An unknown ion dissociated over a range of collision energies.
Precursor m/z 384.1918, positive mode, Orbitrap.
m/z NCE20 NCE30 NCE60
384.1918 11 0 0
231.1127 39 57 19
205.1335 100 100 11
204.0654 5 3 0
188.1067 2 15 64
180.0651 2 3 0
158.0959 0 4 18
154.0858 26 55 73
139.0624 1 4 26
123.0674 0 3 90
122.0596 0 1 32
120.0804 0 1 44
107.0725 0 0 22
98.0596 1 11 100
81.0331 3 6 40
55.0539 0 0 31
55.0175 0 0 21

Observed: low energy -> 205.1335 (C12H17N2O+) base peak; high energy -> 98.0596 (C5H8NO+) base peak.
1. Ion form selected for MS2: [M+H]+
2. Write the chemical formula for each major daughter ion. 231.1127 C13H15N2O2+; 205.1335 C12H17N2O+; 188.1067 C12H14NO+; 158.0959 C11H12N+; 154.0858 C8H12NO2+; 139.0624 C7H9NO2+; 123.0674 C7H9NO+; 122.0596 C7H8NO+
3. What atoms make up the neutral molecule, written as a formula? C21H25N3O4
4. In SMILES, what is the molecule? COc1ccc(NC(=O)NCC2CC(=O)N(c3ccc(C)cc3)C2)cc1OC
